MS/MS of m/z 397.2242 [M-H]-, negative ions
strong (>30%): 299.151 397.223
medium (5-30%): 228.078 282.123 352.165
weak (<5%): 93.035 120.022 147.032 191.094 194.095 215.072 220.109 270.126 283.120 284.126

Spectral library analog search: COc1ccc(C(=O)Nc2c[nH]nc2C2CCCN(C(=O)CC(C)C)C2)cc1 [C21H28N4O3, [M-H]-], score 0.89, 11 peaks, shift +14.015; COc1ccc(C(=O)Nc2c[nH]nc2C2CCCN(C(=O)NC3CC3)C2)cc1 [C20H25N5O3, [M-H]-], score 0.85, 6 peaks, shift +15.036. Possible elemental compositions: C22H30N4O3 (-0.8 ppm), C17H31ClN8O (+1.4 ppm), C19H36F2O4S (+3.1 ppm), C16H36Cl2N6O (-3.2 ppm); 62 CHNOPSFCl formulas within 10 ppm. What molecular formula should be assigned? C22H30N4O3. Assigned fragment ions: 352.165 C20H22N3O3-, 299.151 C16H19N4O2-, 283.120 C15H15N4O2-, 282.123 C16H16N3O2-, 228.078 C12H10N3O2-. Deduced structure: COc1ccc(C(=O)Nc2c[nH]nc2C2CCCN(C(=O)CCC(C)C)C2)cc1. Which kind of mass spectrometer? Bruker timsTOF Pro 2. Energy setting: stepped 20/40/60 eV. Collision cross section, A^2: 210.7.
